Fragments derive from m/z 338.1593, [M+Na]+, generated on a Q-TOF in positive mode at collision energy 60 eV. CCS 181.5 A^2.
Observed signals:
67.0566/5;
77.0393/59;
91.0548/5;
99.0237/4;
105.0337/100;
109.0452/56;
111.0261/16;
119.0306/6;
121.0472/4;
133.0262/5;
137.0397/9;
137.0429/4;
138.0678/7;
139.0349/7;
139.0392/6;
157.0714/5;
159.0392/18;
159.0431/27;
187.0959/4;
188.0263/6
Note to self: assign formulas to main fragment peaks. 139.0392 C8H6NNa+, 138.0678 C6H8N3O+, 105.0337 C7H5O+, 77.0393 C6H5+, 67.0566 C5H7+. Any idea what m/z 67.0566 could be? C5H7+. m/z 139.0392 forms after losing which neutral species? C8H15N4O2. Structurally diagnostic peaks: 105.0337 = benzoyl; 77.0393 = phenyl. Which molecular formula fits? C16H21N5O2. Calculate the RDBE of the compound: 9. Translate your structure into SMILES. COCCn1nnc(C2(NC(=O)c3ccccc3)CCCC2)n1.
